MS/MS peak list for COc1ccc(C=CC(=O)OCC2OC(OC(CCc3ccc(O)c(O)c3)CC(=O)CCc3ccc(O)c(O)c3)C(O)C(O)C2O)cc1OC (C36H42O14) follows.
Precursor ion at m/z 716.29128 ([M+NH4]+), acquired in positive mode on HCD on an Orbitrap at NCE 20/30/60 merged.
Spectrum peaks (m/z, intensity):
+++ [>30%]: 191.07038 [C11H11O3+]. ++ [5-30%]: 148.05179 [C9H8O2+] / 163.07534 [C10H11O2+] / 353.12330 [C17H21O8+]. + [<5%]: 149.05973 [C9H9O2+] / 160.05174 [C10H8O2+] / 176.04710 [C10H8O3+] / 335.11280 [C17H19O7+].
